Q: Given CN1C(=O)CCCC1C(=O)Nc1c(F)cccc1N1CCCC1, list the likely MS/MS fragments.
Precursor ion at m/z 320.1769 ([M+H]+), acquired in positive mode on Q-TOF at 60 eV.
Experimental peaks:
112.076 100 = C6H10NO+
84.081 74 = C5H10N+
82.065 9 = C5H8N+
139.068 2 = C7H8FN2+
Ion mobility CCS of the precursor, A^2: 173.2
